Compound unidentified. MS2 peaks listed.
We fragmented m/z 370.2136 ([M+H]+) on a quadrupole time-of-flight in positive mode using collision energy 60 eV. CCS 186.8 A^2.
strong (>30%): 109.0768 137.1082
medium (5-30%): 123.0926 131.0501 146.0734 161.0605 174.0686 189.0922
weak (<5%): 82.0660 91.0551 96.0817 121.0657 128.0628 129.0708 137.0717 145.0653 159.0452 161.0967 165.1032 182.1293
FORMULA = C21H27N3O3
SMILES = CCn1nc(C)c(CC(=O)NC(C)c2oc3ccc(OC)cc3c2C)c1C
